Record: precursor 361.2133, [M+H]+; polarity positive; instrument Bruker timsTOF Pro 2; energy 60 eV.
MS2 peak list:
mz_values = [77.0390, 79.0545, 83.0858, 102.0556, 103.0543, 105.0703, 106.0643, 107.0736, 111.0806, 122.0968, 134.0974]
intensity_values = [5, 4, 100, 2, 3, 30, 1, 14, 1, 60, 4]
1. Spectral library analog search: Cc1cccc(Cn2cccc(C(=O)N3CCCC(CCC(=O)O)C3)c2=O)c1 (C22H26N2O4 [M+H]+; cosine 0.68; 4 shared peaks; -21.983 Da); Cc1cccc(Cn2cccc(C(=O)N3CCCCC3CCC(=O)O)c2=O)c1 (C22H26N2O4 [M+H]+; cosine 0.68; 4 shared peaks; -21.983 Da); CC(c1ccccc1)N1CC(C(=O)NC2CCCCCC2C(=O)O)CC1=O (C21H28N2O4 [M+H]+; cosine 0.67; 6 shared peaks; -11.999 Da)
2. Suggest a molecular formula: C20H28N2O4
3. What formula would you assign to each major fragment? 122.0968 C8H12N+; 107.0736 C7H9N+; 105.0703 C8H9+; 83.0858 C6H11+; 77.0390 C6H5+
4. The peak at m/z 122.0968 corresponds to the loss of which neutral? C12H17NO4
5. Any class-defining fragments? 77.0390 = phenyl
6. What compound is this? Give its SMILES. Cc1cccc(C)c1NC(=O)CNC(=O)C(C)OC(=O)C1CCCCC1
7. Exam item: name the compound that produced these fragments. 1-({[(2,6-dimethylphenyl)carbamoyl]methyl}carbamoyl)ethyl cyclohexanecarboxylate
